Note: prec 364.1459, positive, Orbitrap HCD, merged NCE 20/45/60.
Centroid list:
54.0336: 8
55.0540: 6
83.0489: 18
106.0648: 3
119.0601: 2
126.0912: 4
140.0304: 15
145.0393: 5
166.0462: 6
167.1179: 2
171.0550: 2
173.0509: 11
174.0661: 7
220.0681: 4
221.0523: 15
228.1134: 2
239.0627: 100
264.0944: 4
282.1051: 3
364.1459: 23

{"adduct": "[M+H]+", "neutral_mass": "363.1394", "precursor_ion": "C18H20F2N3O3+", "fragments": "221.0523 C11H7F2N2O+, 174.0661 C9H8N3O+, 173.0509 C10H6FN2+, 83.0489 C5H7O+, 54.0336 C3H4N+", "formula": "C18H19F2N3O3", "rdbe": "10", "groups": "amide; benzene ring; morpholine; pyrazole; aryl fluoride", "smiles": "Cc1cn(-c2c(F)cccc2F)nc1C(=O)N1CCOCC12CCOC2"}
